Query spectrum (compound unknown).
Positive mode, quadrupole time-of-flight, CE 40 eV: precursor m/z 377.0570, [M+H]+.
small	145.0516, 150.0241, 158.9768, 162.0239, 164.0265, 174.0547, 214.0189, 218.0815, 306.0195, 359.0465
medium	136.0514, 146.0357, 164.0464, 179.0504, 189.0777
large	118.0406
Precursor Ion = C17H15Cl2N4O2+
Formula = C17H14Cl2N4O2
Rdbe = 12
Groups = amide, benzene ring, pyridine, morpholine, imidazole, aryl chloride
Smiles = O=C(c1ccc2nc[nH]c2n1)N1CCOC(c2ccc(Cl)c(Cl)c2)C1
